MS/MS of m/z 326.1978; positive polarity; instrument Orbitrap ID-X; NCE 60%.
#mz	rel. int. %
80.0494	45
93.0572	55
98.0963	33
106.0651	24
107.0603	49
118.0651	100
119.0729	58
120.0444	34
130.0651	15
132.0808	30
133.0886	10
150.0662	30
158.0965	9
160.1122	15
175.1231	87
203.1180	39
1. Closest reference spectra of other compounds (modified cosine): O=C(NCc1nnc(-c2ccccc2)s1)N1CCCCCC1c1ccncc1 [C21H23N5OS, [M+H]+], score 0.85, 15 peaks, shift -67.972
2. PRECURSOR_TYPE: [M+H]+
3. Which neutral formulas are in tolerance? C18H23N5O (+0.8 ppm), C14H28FNO6 (+1.4 ppm), C18H31NS2 (+2.2 ppm), C13H23F4N5 (+4.8 ppm); 11 CHNOPSFCl formulas within 5 ppm
4. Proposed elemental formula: C18H23N5O
5. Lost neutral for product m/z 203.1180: C6H9N3
6. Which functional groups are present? urea; pyridine; pyrimidine
7. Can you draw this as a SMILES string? Cc1nccc(CNC(=O)N2CCCCCC2c2ccncc2)n1
